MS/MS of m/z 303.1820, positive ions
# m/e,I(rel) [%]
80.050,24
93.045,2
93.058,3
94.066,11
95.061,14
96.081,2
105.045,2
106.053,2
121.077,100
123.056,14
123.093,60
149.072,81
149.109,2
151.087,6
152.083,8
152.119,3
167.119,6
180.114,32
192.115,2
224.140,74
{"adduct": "[M+H]+", "neutral_mass": "302.1743", "candidate_formulas": "C16H22N4O2 (+1.5 ppm), C13H26ClF3N2 (+3.5 ppm), C15H27ClN2O2 (-4.6 ppm); 16 CHNOPSFCl formulas within 10 ppm", "formula": "C16H22N4O2", "precursor_ion": "C16H23N4O2+", "groups": "amide; pyrazole", "smiles": "CC1Cc2c(nn(C)c2C(=O)N(C)Cc2ccc[nH]2)C(C)O1", "instrument": "Bruker timsTOF Pro 2", "collision_energy": "40 eV", "ccs": "172.8"}
